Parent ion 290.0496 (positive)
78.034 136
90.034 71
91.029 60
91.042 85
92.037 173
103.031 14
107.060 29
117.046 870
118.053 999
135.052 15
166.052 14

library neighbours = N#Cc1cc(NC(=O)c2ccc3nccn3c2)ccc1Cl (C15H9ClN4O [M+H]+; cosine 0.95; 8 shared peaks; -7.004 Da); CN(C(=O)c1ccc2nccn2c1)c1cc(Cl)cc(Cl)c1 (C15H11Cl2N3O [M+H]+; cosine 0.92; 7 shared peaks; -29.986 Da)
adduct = [M+H]+
candidate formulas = C14H9ClFN3O (+1.7 ppm), C7H17ClN3O3PS (+2.2 ppm), C12H14ClFNO2P (-4.0 ppm), C15H4FN5O (+8.1 ppm); 49 CHNOPSFCl formulas within 10 ppm
formula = C14H9ClFN3O
fragments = 118.053 C7H6N2+; 91.042 C6H5N+; 90.034 C6H4N+
smiles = O=C(Nc1cc(Cl)ccc1F)c1ccc2nccn2c1
instrument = Bruker timsTOF Pro 2
collision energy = 60 eV
ccs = 169.7
